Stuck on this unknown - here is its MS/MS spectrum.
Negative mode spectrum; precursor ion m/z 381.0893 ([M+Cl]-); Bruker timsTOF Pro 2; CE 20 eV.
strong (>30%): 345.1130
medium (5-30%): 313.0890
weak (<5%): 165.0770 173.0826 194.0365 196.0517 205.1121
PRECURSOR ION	C17H19Cl2N4O2-
NEUTRAL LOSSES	ClH (hydrogen chloride) to 345.1130
FORMULA	C17H19ClN4O2
RDBE	10
SMILES	COC1CC(c2ncn[nH]2)N(CC2=Cc3cc(Cl)ccc3OC2)C1
